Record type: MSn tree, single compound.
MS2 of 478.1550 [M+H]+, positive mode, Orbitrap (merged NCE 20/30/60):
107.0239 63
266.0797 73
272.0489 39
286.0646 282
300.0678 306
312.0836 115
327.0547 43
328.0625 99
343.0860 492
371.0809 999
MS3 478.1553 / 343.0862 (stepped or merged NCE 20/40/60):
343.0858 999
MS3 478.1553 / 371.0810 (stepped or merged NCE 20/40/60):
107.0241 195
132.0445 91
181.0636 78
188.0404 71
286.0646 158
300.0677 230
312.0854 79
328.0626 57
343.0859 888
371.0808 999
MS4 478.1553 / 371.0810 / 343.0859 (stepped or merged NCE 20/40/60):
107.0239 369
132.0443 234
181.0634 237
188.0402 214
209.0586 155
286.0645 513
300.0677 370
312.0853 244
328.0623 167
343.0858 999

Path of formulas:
C24H24N5O4S+, minus C8H9NO gives C16H15N4O3S+
C24H24N5O4S+, minus C7H9N gives C17H15N4O4S+, minus CO gives C16H15N4O3S+
- So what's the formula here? C24H23N5O4S
- Annotated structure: COc1ccccc1-c1nc(SCC(=O)Nc2ccccc2C)c2c(=O)n(C)c(=O)n(C)c2n1
